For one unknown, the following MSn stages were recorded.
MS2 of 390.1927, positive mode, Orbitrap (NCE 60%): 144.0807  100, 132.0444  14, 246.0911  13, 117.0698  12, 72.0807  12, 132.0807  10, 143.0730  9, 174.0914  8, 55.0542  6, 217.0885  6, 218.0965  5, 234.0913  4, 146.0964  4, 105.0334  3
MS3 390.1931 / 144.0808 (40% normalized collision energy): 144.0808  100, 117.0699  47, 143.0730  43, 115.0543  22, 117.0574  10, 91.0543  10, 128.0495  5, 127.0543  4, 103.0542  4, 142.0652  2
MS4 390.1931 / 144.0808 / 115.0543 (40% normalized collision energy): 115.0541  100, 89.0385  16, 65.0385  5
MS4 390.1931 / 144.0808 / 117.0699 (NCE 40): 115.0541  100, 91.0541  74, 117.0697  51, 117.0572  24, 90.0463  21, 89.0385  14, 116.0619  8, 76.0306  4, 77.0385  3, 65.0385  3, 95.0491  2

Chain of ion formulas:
C22H24N5O2+, minus C12H14N4O2 gives C10H10N+, minus CH3N gives C9H7+
C22H24N5O2+, minus C12H14N4O2 gives C10H10N+, minus CHN gives C9H9+
Adduct: [M+H]+
Formula: C22H23N5O2
Class: Organoheterocyclic compounds / Benzo-1,2,3-triazines
Smiles: CC(C)C(C(=O)NCCc1c[nH]c2ccccc12)n1nnc2ccccc2c1=O
Name: EiM07-17983
